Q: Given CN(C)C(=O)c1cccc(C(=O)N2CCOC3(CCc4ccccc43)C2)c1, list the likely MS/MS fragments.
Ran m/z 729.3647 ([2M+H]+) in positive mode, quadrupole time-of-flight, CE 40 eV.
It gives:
176.0714 / 10; 194.0819 / 4; 220.0977 / 3; 237.1243 / 66; 320.1292 / 2; 365.1865 / 100
Collision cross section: 265.2
